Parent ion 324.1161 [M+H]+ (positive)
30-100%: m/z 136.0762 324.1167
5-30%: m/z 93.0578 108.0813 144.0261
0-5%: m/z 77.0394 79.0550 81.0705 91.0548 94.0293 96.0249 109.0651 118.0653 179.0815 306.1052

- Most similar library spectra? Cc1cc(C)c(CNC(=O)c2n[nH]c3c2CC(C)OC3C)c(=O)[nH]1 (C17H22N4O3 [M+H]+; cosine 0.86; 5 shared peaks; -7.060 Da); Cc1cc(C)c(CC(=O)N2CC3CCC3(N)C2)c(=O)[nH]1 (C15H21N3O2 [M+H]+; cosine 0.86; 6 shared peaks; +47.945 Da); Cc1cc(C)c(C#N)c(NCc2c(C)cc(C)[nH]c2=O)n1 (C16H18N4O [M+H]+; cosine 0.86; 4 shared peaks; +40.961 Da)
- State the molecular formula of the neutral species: C15H15F2N3O3
- Ion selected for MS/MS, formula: C15H16F2N3O3+
- MS2 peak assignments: 144.0261 C6H4F2NO+; 136.0762 C8H10NO+; 108.0813 C7H10N+
- Connectivity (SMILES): FC(F)Oc1ccc(C(=O)NCc2[nH]cc(C)c(=O)c2C)nc1
- What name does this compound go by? 5-(difluoromethoxy)-N-[(3,5-dimethyl-4-oxo-1,4-dihydropyridin-2-yl)methyl]pyridine-2-carboxamide
- Instrument: Bruker timsTOF Pro 2
- Energy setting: 20/40/60 eV combined
- Collision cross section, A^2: 175.9
